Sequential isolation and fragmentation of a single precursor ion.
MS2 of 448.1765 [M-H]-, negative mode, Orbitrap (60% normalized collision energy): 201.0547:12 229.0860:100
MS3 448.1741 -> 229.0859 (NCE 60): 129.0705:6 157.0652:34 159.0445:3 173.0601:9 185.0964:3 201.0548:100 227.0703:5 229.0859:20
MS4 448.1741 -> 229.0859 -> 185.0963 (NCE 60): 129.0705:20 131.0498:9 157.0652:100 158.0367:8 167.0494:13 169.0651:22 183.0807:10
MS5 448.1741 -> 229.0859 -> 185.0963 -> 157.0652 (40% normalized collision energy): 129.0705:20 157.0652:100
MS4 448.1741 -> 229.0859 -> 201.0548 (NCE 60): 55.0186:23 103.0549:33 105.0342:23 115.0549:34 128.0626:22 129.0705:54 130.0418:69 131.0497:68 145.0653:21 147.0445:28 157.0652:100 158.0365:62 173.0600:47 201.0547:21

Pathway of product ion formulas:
C26H26NO6- -(C12H13NO3)-> C14H13O3- -(CO2)-> C13H13O- -(C2H4)-> C11H9O-
C26H26NO6- -(C12H13NO3)-> C14H13O3- -(C2H4)-> C12H9O3-
FORMULA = C26H27NO6
SMILES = Cc1c(OC(C)C(=O)NC(Cc2ccccc2)C(=O)O)ccc2c3c(c(=O)oc12)CCCC3
